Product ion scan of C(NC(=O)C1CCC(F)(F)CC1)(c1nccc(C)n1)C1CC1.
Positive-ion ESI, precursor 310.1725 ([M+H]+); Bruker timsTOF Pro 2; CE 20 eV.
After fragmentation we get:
147.092 100
310.173 46
164.119 13
290.166 7
122.071 4
252.131 3
145.076 2
132.068 2
292.163 2
CCS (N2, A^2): 174.5
